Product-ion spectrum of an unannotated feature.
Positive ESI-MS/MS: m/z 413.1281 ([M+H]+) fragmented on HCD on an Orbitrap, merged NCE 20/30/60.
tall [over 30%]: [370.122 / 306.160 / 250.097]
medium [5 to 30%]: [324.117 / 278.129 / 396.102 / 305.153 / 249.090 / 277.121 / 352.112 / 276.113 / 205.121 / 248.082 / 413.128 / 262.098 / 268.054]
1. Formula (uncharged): C20H20N4O4S
2. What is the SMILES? C(C)n1c(=O)n(CC)c2cc(NC3=C(C(N)=O)S(=O)(=O)c4ccccc43)ccc21
3. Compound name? 3-[(1,3-DIETHYL-2-OXO-2,3-DIHYDRO-1H-1,3-BENZIMIDAZOL-5-YL)AMINO]-1,1-DIOXO-1H-1-BENZOTHIOPHENE-2-CARBOXAMIDE
